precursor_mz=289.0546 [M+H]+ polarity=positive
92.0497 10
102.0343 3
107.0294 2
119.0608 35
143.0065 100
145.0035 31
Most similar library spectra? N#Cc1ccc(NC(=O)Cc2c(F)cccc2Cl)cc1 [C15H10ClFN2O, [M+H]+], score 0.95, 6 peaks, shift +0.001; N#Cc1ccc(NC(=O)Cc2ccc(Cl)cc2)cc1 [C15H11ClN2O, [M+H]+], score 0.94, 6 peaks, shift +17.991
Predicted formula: C15H10ClFN2O
The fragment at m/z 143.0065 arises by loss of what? C8H6N2O
Notes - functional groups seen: amide, nitrile, benzene ring, aryl fluoride, aryl chloride
Deduced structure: C(C(=O)Nc1cccc(C#N)c1)c1c(F)cccc1Cl
Which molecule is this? 2-(2-chloro-6-fluorophenyl)-N-(3-cyanophenyl)acetamide
Instrument: Bruker timsTOF Pro 2
Which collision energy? 40 eV
CCS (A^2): 166.1
